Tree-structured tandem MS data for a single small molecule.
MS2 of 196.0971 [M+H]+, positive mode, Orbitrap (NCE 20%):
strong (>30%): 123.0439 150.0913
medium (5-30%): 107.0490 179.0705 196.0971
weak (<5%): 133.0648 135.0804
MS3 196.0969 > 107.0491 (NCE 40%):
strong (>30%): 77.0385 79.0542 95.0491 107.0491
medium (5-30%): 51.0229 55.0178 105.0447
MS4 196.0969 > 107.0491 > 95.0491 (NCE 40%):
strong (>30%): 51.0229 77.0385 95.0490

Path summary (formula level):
C10H14NO3+ -(C3H7NO2)-> C7H7O+ -(C)-> C6H7O+
Which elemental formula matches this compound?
C10H13NO3
Molecule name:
Metyrosine
Compound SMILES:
NC(C)(Cc1ccc(O)cc1)C(=O)O
